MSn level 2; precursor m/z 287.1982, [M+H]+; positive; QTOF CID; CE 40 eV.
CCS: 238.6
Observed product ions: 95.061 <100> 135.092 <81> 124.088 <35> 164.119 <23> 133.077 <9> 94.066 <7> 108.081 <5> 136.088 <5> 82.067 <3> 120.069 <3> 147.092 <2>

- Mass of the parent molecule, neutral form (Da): 286.1906
- Any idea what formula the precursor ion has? C15H23N6+
- What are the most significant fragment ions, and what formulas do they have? 164.119 C9H14N3+, 135.092 C8H11N2+, 133.077 C8H9N2+, 124.088 C6H10N3+, 95.061 C5H7N2+
- Annotation, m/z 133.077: C8H9N2+
- Product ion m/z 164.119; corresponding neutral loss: C6H9N3
- MolecularFormula: C15H22N6
- Number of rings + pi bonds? 8
- Functional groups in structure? tertiary amine, pyrrolidine, pyrazole
- Name: 4-cyclopropyl-3-methyl-5-{[2-(1-methyl-1H-pyrazol-4-yl)pyrrolidin-1-yl]methyl}-4H-1,2,4-triazole
- Tentative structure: Cc1nnc(CN2CCCC2c2cnn(C)c2)n1C1CC1
